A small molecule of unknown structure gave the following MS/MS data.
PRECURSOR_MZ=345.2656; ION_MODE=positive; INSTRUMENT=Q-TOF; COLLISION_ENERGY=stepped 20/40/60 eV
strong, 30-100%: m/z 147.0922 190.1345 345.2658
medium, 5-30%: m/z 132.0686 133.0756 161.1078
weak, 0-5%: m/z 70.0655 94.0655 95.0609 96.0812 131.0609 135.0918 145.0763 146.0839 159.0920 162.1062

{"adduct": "[M+H]+", "formula": "C20H32N4O", "smiles": "Cc1ccnc(C2CCN(CCC(=O)NCC3CCCCC3)CC2)n1"}
